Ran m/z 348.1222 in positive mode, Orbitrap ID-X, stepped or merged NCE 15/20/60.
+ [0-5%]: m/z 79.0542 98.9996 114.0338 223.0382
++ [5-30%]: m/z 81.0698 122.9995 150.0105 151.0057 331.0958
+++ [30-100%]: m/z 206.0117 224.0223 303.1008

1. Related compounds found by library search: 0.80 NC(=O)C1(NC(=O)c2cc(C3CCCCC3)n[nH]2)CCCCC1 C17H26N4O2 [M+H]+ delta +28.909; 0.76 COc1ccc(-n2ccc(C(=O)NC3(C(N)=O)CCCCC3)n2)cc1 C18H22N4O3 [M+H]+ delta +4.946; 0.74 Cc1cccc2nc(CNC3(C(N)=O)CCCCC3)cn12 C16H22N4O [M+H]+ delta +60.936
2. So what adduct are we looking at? [M+H]+
3. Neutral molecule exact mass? 347.1149
4. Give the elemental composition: C16H18ClN5O2
5. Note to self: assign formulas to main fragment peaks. 331.0958 C16H16ClN4O2+; 303.1008 C15H16ClN4O+; 206.0117 C9H5ClN3O+
6. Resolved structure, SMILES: NC(=O)C1(NC(=O)c2cnn(-c3ccc(Cl)cc3)n2)CCCCC1
